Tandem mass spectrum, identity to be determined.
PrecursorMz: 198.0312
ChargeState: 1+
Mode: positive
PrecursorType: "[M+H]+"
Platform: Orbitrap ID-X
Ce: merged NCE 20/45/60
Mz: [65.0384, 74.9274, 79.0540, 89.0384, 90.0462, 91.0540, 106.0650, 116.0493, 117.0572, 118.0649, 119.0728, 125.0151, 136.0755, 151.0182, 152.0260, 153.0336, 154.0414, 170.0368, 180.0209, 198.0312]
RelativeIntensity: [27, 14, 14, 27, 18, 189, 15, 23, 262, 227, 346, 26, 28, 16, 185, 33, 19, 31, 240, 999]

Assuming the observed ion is [M+H]+, M is 198.0312 - 1.0073 = 197.0239 Da.
We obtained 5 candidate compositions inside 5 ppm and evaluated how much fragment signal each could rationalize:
C7H4FN3O3 +1.3 ppm, 4%
C8H8NO3P -1.3 ppm, 98%
C9H8ClNO2 -2.2 ppm, 98%
C5H6F3N3S +2.4 ppm, 16%
The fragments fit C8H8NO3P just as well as C9H8ClNO2, but the true formula is C9H8ClNO2 (-2.2 ppm, RDBE 6).
Explained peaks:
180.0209 C9H7ClNO+, loss of water (H2O)
170.0368 C8H9ClNO+, loss of carbon monoxide (CO)
153.0336 C8H8ClN+, loss of CHO2
152.0260 C8H7ClN+, loss of formic acid (or H2O + CO) (CH2O2)
119.0728 C8H9N+, loss of CClO2
118.0649 C8H8N+, loss of CHClO2
117.0572 C8H7N+, loss of CH2ClO2
91.0540 C7H7+, loss of C2H2ClNO2; benzyl/tropylium
The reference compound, O=C(O)c1cc2c(cc1Cl)NCC2, has the formula C9H8ClNO2.
